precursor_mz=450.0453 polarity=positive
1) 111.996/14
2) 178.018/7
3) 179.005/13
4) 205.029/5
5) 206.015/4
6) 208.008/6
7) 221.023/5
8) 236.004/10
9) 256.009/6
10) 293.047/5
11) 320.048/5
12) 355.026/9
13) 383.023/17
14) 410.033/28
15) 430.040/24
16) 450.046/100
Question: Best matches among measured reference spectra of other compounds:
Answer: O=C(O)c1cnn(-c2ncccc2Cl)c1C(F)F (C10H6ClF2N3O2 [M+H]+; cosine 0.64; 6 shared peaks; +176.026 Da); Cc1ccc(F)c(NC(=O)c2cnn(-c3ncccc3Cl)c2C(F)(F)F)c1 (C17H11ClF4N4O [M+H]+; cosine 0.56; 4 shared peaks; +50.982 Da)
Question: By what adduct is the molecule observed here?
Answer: [M+H]+
Question: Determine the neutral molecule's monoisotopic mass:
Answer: 449.0370
Question: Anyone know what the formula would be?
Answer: C18H11Cl2F2N7O
Question: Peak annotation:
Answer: 430.040 C18H11Cl2FN7O+; 410.033 C18H10Cl2N7O+; 383.023 C17H9Cl2N6O+
Question: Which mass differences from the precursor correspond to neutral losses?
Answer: FH (hydrogen fluoride) to 430.040
Question: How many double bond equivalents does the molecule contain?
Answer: 15
Question: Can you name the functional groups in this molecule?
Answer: amide; benzene ring; pyridine; pyrazole; aryl chloride
Question: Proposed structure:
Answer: O=C(Nc1ccc(-n2cncn2)c(Cl)c1)c1cnn(-c2ncccc2Cl)c1C(F)F
Question: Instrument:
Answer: Bruker timsTOF Pro 2
Question: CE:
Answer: stepped 20/40/60 eV
Question: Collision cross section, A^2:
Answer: 210.9
